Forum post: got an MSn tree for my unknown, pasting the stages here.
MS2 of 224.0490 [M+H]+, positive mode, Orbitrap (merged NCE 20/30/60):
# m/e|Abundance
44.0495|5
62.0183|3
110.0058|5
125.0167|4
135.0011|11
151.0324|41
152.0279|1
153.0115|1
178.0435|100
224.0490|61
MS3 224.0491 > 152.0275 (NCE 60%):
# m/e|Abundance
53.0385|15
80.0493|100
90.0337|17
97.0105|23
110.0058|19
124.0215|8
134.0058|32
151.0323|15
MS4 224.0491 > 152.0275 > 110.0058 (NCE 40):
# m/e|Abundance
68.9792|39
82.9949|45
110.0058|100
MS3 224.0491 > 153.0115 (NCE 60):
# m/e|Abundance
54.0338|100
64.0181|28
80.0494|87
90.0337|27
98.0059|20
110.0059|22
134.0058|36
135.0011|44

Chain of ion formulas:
C9H10N3O2S+ -(C3H4O2)-> C6H6N3S+ -(CH2N2)-> C5H4NS+
Elemental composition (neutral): C9H9N3O2S. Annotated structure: CC(Nc1ncnc2sccc12)C(=O)O.
